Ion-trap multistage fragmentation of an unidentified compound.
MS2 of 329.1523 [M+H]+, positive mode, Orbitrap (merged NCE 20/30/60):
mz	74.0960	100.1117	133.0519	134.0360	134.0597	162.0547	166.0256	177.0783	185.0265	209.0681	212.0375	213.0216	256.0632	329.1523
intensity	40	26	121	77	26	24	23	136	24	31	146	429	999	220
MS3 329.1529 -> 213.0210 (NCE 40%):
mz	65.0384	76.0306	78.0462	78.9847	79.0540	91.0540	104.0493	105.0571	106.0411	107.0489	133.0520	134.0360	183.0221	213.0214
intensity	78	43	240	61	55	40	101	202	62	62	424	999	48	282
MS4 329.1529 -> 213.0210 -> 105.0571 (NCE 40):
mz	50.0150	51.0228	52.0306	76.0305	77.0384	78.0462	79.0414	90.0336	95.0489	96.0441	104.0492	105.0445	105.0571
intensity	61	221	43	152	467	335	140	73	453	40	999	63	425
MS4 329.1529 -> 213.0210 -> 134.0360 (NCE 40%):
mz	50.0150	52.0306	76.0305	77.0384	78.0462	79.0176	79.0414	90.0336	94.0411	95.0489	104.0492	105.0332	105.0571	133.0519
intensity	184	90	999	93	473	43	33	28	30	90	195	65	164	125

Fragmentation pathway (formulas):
C15H25N2O4S+ -(C6H16N2)-> C9H9O4S+ -(CH3O2S)-> C8H6O2+
Which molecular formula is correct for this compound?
C15H24N2O4S
Translate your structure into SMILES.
CCN(CC)CCNC(=O)c1cc(S(C)(=O)=O)ccc1OC
So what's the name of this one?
tiapride
